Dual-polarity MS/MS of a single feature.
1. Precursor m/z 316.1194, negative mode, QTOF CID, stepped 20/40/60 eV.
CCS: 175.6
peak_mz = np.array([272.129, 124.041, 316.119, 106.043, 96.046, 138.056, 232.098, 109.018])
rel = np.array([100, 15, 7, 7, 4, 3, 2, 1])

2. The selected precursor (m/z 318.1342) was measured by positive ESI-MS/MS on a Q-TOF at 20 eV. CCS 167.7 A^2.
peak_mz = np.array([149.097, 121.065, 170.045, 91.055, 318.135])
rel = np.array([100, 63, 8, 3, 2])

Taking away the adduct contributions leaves 317.1267 from 316.1194 as [M-H]-, 317.1269 from 318.1342 as [M+H]+.
Question: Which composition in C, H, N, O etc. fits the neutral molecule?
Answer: C17H19NO5
Question: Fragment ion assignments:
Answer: from the [M-H]- precursor, 272.129 C16H18NO3-, 124.041 C6H6NO2-, 106.043 C7H6O-, 96.046 C5H6NO-
Question: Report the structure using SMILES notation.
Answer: COc1ccccc1CC(C)N(C)C(=O)c1cc(C(=O)O)co1
